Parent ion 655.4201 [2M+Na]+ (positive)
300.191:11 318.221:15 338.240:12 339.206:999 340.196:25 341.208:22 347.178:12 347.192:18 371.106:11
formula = C19H28N2O2
rdbe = 7
instrument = Bruker timsTOF Pro 2
collision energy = 40 eV
ccs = 276.1
